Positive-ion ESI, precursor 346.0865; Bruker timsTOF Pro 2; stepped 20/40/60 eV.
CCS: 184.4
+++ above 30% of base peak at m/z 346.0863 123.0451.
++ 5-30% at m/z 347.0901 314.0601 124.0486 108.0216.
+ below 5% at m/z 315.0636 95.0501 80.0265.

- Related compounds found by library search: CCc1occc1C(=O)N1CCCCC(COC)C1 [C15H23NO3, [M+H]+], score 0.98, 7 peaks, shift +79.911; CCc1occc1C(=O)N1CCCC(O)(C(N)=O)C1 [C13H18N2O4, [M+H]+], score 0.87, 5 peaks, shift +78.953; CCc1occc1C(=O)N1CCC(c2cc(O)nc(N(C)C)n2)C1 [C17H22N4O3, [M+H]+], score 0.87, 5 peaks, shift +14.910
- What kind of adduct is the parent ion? [M+H]+
- Assigned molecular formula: C16H15N3O4S
- Main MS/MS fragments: 314.0601 C15H12N3O3S+; 123.0451 C7H7O2+
- Predicted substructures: ester, amide, methoxy, furan, thiazole
- SMILES: CCc1occc1C(=O)Nc1nc(-c2c[nH]c(C(=O)OC)c2)cs1
